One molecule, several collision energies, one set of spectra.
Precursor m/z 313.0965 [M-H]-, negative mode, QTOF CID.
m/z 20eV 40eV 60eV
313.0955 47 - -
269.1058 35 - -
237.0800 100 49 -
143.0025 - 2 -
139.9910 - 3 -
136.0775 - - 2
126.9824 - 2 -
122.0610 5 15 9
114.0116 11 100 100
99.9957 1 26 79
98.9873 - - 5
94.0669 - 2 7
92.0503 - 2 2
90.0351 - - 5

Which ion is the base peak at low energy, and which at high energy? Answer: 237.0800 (C12H14ClN2O-) and 114.0116 (C5H5ClN-), respectively.
1. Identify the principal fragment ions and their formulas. 269.1058 C13H18ClN2O2-, 237.0800 C12H14ClN2O-, 122.0610 C7H8NO-, 114.0116 C5H5ClN-, 99.9957 C4H3ClN-
2. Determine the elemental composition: C14H19ClN2O4
3. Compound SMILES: COCC1(C(=O)O)CCCN(C(=O)c2cc(Cl)cn2C)C1
4. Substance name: 1-(4-chloro-1-methyl-1H-pyrrole-2-carbonyl)-3-(methoxymethyl)piperidine-3-carboxylic acid
